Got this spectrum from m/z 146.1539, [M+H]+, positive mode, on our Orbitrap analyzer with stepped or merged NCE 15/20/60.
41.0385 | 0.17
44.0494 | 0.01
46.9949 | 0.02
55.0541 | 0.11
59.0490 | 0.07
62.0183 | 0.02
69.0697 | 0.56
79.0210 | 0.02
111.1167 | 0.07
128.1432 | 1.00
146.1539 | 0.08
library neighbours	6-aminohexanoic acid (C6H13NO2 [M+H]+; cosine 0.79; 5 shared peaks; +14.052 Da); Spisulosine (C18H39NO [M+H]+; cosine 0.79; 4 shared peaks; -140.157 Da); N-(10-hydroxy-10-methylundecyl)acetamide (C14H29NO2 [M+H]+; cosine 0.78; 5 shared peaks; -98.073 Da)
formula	C8H19NO
fragments	128.1432 C8H18N+; 69.0697 C5H9+; 41.0385 C3H5+
rdbe	0
class	Alcohols and polyols
smiles	CC(N)CCCC(C)(C)O
